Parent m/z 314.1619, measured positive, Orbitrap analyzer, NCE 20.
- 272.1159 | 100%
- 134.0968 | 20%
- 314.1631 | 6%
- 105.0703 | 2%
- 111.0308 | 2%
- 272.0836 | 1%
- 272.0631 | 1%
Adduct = [M+H]+
Candidate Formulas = C13H28FNO2S2 (+0.2 ppm), C13H20FN5O3 (-1.3 ppm), C16H19N5O2 (+2.4 ppm); 13 CHNOPSFCl formulas within 5 ppm
Formula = C16H19N5O2
Smiles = CC(C)n1ncnc1N1C(=O)CN(CCc2ccccc2)C1=O
